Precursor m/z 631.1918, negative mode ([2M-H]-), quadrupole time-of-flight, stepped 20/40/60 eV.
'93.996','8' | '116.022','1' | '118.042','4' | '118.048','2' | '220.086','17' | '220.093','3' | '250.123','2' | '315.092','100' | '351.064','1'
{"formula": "C15H16N4O2S", "smiles": "CNS(=O)(=O)Cc1ccc(CNc2ccc(C#N)cn2)cc1"}
